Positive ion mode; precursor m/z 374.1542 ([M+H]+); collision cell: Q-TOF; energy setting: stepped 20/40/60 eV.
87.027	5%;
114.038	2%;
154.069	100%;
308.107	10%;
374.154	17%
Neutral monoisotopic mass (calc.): 373.1460. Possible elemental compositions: C16H24FN3O4S (-0.6 ppm), C19H23N3O3S (+2.4 ppm), C11H19F4N7O3 (-4.4 ppm), C13H24N7O2PS (+5.2 ppm), C16H24F5NOS (-7.9 ppm); 84 CHNOPSFCl formulas within 10 ppm. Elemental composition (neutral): C19H23N3O3S. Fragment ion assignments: 308.107 C14H18N3O3S+; 154.069 C8H12NS+. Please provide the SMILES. Cc1nc(C(C)(C)NC(=O)CN2C(=O)C3C4C=CC(C4)C3C2=O)sc1C.
